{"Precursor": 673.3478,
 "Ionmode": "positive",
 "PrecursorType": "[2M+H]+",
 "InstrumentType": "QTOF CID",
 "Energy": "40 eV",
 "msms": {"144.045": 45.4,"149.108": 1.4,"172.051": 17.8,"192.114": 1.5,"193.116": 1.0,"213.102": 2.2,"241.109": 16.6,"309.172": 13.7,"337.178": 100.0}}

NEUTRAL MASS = 336.1699
PRECURSOR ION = C36H41N12O2+
FRAGMENTS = 337.178 C18H21N6O+, 241.109 C13H13N4O+, 172.051 C9H6N3O+, 144.045 C9H6NO+
FORMULA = C18H20N6O
RDBE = 12
GROUPS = amide; benzene ring; pyrrolidine; pyrazole
SMILES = Cc1n[nH]c(C)c1C1CCCN1C(=O)c1ccc(-n2ccnn2)cc1
